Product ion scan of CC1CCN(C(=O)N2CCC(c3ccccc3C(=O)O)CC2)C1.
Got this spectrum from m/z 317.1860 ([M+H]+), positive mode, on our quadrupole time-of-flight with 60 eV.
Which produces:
Tall (over 30%)	128.062
Medium (5 to 30%)	153.069 152.062 143.086 141.071 127.055 117.070 115.055 105.070 91.055
Short (up to 5%)	130.077
CCS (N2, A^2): 175.6
